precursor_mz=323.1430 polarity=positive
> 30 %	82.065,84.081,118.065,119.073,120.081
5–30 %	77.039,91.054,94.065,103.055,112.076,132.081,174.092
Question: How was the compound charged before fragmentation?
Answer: [M+H]+
Question: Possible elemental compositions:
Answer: C16H22N2O3S (+1.9 ppm), C14H27O4PS (-3.2 ppm), C14H19FN6S (-5.8 ppm); 44 CHNOPSFCl formulas within 10 ppm
Question: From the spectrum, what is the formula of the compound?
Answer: C16H22N2O3S
Question: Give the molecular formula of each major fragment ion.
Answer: 174.092 C11H12NO+, 120.081 C8H10N+, 119.073 C8H9N+, 118.065 C8H8N+, 112.076 C6H10NO+, 103.055 C8H7+, 84.081 C5H10N+, 82.065 C5H8N+
Question: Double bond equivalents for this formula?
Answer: 7
Question: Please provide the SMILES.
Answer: CCS(=O)(=O)N1CCC(C(=O)N2CCc3ccccc32)CC1
Question: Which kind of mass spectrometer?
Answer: Bruker timsTOF Pro 2
Question: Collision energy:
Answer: 60 eV
Question: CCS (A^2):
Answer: 172.5
